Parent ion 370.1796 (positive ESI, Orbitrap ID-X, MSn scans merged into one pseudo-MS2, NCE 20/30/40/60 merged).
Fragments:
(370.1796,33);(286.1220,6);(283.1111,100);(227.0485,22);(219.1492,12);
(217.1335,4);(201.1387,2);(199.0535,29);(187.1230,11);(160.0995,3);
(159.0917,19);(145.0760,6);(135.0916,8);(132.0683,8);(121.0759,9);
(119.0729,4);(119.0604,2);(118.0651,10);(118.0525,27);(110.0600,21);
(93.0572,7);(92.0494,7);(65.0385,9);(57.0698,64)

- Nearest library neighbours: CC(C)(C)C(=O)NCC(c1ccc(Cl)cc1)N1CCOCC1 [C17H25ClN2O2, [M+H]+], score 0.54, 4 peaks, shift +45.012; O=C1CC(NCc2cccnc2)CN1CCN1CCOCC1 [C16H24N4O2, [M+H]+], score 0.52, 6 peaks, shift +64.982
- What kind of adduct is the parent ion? [M+H]+
- Formula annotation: C17H27N3O4S
- Exercise: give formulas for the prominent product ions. 283.1111 C13H19N2O3S+; 199.0535 C8H11N2O2S+; 57.0698 C4H9+
- Structure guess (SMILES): CC(C)(C)C(=O)N(CCS(=O)(=O)N1CCOCC1)Cc1ccccn1
